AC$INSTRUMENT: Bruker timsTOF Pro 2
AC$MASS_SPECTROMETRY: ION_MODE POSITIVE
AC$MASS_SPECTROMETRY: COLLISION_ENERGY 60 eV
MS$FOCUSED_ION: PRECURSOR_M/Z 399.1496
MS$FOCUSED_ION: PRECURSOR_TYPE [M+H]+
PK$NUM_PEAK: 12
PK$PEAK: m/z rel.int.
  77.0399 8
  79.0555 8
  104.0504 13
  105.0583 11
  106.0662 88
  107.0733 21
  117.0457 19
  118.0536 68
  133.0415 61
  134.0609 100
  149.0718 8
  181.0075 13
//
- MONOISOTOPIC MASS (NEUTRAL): 398.1413
- Precursor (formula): C20H23N4O3S+
- Annotate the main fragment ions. 181.0075 C7H5N2O2S+, 134.0609 C8H8NO+, 118.0536 C7H6N2+, 117.0457 C7H5N2+, 106.0662 C7H8N+
- What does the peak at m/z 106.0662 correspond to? C7H8N+
- What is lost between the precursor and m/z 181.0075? C13H18N2O
- Which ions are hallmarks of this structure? 77.0399 = phenyl
- Determine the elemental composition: C20H22N4O3S
- Double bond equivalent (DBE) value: 12
- Substructure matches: amide, aniline nitrogen, sulfonamide, benzene ring, pyridine
- Canonical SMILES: Cc1cc(C(=O)NC2CCCC2)ccc1NS(=O)(=O)c1c[nH]c2ncccc12
